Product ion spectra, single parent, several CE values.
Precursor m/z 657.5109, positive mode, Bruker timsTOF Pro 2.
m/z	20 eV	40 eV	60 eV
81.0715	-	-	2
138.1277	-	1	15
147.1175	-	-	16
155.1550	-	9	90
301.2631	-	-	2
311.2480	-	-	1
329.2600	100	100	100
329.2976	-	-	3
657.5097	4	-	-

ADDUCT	[2M+H]+
FRAGMENTS	329.2600 C21H33N2O+, 155.1550 C9H19N2+, 147.1175 C11H15+, 138.1277 C9H16N+
FORMULA	C21H32N2O
SMILES	C1CNCC1C1CCN(C(=O)Cc2ccc(CC(C)C)cc2)CC1
NAME	2-[4-(2-methylpropyl)phenyl]-1-[4-(pyrrolidin-3-yl)piperidin-1-yl]ethan-1-one
